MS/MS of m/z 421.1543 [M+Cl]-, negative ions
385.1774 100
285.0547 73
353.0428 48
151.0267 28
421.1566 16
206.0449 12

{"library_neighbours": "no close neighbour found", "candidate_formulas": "C21H26N2O5 (+1.9 ppm), C19H31FN2OS2 (-3.3 ppm), C11H24F6N6O2 (-4.1 ppm), C12H31N6O4PS (-4.2 ppm); 40 CHNOPSFCl formulas within 5 ppm", "formula": "C21H26N2O5", "fragments": "385.1774 C21H25N2O5-", "smiles": "c1c(O)cc(C(O)CNC(C)(C)Cc2ccc(OC)cc2)c2c1NC(=O)CO2", "name": "Olodaterol", "instrument": "Orbitrap ID-X", "collision_energy": "stepped or merged NCE 15/20/60"}
